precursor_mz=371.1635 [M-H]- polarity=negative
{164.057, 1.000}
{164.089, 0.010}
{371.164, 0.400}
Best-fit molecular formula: C18H21FN6O2
What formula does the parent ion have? C18H20FN6O2-
Peak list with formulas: 164.057 C6H6N5O-
Functional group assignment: tertiary amine, benzene ring, morpholine, pyrazole, pyrimidine, aryl fluoride
SMILES: Cn1ncc2c(=O)[nH]c(NCC(c3ccc(F)cc3)N3CCOCC3)nc21
Which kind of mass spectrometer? Orbitrap ID-X
Which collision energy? NCE 20%
